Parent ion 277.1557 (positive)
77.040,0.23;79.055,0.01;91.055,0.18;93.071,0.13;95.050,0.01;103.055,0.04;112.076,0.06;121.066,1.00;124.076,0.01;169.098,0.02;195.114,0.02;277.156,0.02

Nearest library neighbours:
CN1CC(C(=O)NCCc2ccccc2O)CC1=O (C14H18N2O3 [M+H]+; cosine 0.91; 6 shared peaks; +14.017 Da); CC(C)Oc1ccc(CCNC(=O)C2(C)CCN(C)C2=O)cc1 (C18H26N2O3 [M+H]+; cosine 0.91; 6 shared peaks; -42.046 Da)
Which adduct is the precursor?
[M+H]+
Possible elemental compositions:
C12H21FN2O4 (-0.4 ppm), C15H20N2O3 (+3.7 ppm), C13H17FN6 (-5.2 ppm), C10H18F2N6O (-9.4 ppm); 14 CHNOPSFCl formulas within 10 ppm
What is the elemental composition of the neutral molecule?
C15H20N2O3
Suggested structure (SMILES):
CC1(C(=O)N2CCCc3occc3C2)CCC(=O)NC1
Instrument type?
Bruker timsTOF Pro 2
Which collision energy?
stepped 20/40/60 eV
Collision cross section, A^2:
162.0
